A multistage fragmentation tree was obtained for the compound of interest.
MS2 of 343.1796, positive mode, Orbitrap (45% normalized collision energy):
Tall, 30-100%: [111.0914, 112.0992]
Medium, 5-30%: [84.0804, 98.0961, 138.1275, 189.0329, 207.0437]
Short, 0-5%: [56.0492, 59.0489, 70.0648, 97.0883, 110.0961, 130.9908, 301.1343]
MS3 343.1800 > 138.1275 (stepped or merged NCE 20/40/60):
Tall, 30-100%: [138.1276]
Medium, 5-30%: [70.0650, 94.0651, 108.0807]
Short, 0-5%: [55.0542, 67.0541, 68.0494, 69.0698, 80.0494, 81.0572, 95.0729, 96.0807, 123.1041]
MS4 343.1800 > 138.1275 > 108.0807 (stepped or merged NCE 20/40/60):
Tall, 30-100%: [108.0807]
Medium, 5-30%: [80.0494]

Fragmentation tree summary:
C15H27N4O3S+ -(C6H11N3O3S)-> C9H16N+ -(C2H6)-> C7H10N+
ADDUCT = [M+H]+
FORMULA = C15H26N4O3S
SMILES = COCCn1cc(S(=O)(=O)N2CC(N3CCCC3)CC2C)cn1
